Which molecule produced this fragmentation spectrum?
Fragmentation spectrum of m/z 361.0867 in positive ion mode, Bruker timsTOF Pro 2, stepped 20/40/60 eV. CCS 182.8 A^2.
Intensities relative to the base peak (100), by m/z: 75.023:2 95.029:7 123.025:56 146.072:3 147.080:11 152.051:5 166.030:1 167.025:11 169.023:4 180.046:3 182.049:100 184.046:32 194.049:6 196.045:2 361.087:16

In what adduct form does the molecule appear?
[M+H]+
Which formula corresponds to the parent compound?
C17H14ClFN4O2
Name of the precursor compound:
N-(5-chloro-1-methyl-1H-1,3-benzodiazol-2-yl)-2-[(2-fluorophenyl)formamido]acetamide
Tentative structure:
Cn1c(NC(=O)CNC(=O)c2ccccc2F)nc2cc(Cl)ccc21
